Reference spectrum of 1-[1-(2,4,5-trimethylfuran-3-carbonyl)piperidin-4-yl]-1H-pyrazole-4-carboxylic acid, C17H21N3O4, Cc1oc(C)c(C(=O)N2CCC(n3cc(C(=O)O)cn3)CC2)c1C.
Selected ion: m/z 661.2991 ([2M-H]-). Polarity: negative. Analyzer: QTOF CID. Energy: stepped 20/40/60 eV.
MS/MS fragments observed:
# below 5%
67.030 [C3H3N2-]
# 5-30%
135.045 [C8H7O2-]	286.156 [C16H20N3O2-]
# above 30% of base peak
330.146 [C17H20N3O4-]
